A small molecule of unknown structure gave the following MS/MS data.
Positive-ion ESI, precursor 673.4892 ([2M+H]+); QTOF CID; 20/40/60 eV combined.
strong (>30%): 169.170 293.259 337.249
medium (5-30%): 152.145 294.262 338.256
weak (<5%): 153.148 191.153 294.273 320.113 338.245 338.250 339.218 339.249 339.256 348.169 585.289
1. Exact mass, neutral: 336.2413
2. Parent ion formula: C38H65N4O6+
3. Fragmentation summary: 337.249 C19H33N2O3+; 293.259 C18H33N2O+; 169.170 C10H21N2+
4. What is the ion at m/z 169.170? C10H21N2+
5. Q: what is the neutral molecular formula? C19H32N2O3
6. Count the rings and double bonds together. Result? 5
7. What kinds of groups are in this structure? carboxylic acid, amide, tertiary amine, piperidine
8. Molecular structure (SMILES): O=C(O)C1(C(=O)NCC2CCN(CC3CC3)CC2)CCCCCC1
